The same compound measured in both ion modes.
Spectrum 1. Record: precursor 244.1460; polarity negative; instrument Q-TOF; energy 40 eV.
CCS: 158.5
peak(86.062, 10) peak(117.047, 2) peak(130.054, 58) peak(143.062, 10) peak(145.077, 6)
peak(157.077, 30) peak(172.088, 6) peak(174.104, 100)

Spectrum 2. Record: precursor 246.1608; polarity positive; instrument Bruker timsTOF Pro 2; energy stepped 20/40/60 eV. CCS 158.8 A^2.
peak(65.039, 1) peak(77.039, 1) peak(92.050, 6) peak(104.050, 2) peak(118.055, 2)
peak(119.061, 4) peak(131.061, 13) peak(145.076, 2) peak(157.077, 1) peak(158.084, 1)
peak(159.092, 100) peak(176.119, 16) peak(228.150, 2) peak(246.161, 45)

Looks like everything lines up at 245.1533 from 244.1460 as [M-H]-; 245.1535 from 246.1608 as [M+H]+ neutral.
- Formula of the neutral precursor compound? C14H19N3O
- Fragment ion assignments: from the [M-H]- precursor, 174.104 C10H12N3-; 157.077 C10H9N2-; 143.062 C9H7N2-; 130.054 C8H6N2-; 86.062 C4H8NO-
- SMILES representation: CCCC(=O)NCCCc1nc2ccccc2[nH]1
